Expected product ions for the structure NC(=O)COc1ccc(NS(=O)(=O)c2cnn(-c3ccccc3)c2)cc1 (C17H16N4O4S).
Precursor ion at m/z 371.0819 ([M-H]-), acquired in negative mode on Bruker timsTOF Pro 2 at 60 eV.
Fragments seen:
143.0610: 1.000
116.0504: 0.252
92.0512: 0.234 C6H6N-
141.0457: 0.025 C9H5N2-
CCS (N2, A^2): 191.8
